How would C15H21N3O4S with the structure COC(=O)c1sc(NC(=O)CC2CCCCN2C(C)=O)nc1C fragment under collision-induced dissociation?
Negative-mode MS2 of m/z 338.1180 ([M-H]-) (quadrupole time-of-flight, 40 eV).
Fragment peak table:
**Large** 296.1084 [C13H18N3O3S-],138.9968 [C5H3N2OS-],171.0232 [C6H7N2O2S-],111.0021 [C4H3N2S-]
**Medium** 166.0980,208.1091,253.1017 [C12H17N2O2S-],213.0339 [C8H9N2O3S-],170.0152 [C6H6N2O2S-],338.1189 [C15H20N3O4S-],97.9708
**Small** 129.9961,204.1145
CCS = 187.6
